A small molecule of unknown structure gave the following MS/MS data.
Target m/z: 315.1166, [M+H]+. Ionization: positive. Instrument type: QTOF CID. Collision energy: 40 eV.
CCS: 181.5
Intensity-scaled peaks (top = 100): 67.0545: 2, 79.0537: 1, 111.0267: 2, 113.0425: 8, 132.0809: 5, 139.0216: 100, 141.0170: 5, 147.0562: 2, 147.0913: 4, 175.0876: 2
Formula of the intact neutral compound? C17H18N2O2S
Suggested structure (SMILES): Cc1cc(C(=O)Nc2ccc3c(c2)CCCC(=O)N3)sc1C
Compound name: 4,5-dimethyl-N-(2-oxo-2,3,4,5-tetrahydro-1H-1-benzazepin-7-yl)thiophene-2-carboxamide
